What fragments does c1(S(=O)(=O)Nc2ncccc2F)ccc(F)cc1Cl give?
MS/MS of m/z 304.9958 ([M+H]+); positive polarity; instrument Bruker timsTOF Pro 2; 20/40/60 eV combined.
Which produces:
• m/z 84.0248 | I 3
• m/z 85.0324 | I 46
• m/z 108.9849 | I 4
• m/z 111.0359 | I 9
• m/z 112.0439 | I 100
• m/z 116.9905 | I 4
• m/z 128.9912 | I 15
• m/z 144.9861 | I 7
• m/z 156.9967 | I 3
• m/z 192.9527 | I 13
• m/z 204.0500 | I 8
• m/z 239.0184 | I 4
• m/z 304.9955 | I 63
